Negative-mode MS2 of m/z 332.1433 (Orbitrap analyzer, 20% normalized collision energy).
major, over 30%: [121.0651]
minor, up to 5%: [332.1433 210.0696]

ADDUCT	[M-H]-
FORMULA	C17H23N3O2S
SMILES	Cc1ccc(OCCCC(=O)Nc2nnc(C(C)C)s2)c(C)c1
